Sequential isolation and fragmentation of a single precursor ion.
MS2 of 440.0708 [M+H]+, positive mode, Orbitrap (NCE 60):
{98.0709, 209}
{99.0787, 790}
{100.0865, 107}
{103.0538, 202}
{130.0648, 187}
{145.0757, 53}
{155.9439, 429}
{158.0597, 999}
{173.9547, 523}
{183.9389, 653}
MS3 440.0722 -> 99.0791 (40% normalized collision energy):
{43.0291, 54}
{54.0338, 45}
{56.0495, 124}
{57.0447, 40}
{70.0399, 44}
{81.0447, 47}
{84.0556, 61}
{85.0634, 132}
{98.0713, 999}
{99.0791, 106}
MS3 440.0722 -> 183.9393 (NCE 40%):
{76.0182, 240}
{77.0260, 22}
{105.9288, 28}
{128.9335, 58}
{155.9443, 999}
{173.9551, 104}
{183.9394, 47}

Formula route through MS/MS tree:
C20H19BrN5O2+ -(C16H10BrN2O2)-> C4H9N3+
C20H19BrN5O2+ -(C14H16N4O)-> C6H3BrNO+
1. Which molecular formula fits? C20H18BrN5O2
2. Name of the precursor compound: 5-BROMO-N-METHYL-N-{2-[5-(5-METHYL-1H-INDOL-2-YL)-1,2,4-OXADIAZOL-3-YL]ETHYL}PYRIDINE-3-CARBOXAMIDE
3. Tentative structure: Cc1ccc2[nH]c(-c3nc(CCN(C)C(=O)c4cncc(Br)c4)no3)cc2c1
